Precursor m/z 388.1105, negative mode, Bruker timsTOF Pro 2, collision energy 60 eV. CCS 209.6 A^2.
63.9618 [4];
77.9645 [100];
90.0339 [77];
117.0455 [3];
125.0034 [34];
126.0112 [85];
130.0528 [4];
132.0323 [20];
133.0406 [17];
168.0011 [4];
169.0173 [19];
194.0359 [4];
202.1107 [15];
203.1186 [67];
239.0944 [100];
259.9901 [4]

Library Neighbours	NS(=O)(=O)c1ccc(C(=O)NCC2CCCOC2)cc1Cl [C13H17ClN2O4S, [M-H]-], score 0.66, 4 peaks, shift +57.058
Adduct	[M-H]-
Formula	C16H24ClN3O4S
Fragments	239.0944 C12H16ClN2O-; 203.1186 C12H15N2O-; 126.0112 C6H5ClN-; 90.0339 C6H4N-; 77.9645 NO2S-
Groups	amide, methoxy, aniline nitrogen, sulfonamide, benzene ring, aryl chloride
Name	2-chloro-4-{[(3-methoxyazetidin-1-yl)sulfonyl]amino}-N-(2-methylbutan-2-yl)benzamide
Smiles	CCC(C)(C)NC(=O)c1ccc(NS(=O)(=O)N2CC(OC)C2)cc1Cl
